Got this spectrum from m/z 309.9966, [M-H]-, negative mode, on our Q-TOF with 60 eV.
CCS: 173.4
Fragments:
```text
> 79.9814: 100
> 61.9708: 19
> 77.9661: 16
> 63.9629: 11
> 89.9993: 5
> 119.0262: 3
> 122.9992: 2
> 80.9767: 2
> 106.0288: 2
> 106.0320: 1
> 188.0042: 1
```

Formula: C11H9N3O4S2
Smiles: Cc1oc(-c2nc(-c3ccsc3)no2)cc1S(N)(=O)=O
